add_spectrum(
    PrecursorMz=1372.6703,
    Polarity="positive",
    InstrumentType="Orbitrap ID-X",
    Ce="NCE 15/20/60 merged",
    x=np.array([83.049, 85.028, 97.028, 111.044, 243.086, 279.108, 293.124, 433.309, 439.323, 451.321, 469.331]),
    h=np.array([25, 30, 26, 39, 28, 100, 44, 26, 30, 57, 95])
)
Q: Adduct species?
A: [M+NH4]+
Q: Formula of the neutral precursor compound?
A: C63H102O31
Q: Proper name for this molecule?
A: Mi-saponin B
Q: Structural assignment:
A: CC1OC(OC2C(O)COC(OC3C(C)OC(OC4C(OC(=O)C56CCC(C)(C)CC5C5=CCC7C8(C)CC(O)C(OC9OC(CO)C(O)C(O)C9O)C(C)(CO)C8C(O)CC7(C)C5(C)CC6)OCC(O)C4O)C(O)C3OC3OCC(O)(CO)C3O)C2O)C(O)C(O)C1O
Q: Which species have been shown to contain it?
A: Madhuca longifolia
